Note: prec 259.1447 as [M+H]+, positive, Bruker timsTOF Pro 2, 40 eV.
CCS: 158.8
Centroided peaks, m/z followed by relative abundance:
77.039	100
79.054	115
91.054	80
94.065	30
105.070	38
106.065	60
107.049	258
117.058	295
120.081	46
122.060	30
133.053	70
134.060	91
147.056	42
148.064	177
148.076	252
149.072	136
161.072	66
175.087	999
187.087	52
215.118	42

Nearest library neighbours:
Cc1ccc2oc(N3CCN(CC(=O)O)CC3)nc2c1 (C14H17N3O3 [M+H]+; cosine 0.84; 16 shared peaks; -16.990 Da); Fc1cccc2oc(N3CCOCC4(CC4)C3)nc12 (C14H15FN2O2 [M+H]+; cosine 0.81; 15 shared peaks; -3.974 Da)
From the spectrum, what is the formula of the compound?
C15H18N2O2
Structurally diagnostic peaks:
77.039 = phenyl
Assigned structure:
c12oc(N3CCOCC4(CC4)C3)nc1cccc2C
